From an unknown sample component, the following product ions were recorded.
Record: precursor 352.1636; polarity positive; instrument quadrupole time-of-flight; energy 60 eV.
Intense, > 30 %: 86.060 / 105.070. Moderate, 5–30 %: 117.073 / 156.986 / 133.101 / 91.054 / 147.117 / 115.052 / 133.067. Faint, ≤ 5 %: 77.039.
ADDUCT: [M+Na]+
NEUTRAL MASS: 329.1739
PRECURSOR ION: C18H23N3NaO3+
FRAGMENTS: 133.067 C9H9O+, 117.073 C9H9+, 105.070 C8H9+, 91.054 C7H7+, 86.060 C4H8NO+
DIAGNOSTIC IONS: 91.054 = benzyl/tropylium; 77.039 = phenyl
FORMULA: C18H23N3O3
RDBE: 9
GROUPS: amide; benzene ring; morpholine
NAME: 1-[3-(1,2,4-oxadiazol-3-yl)morpholin-4-yl]-3-[4-(propan-2-yl)phenyl]propan-1-one
SMILES: CC(C)c1ccc(CCC(=O)N2CCOCC2c2ncon2)cc1
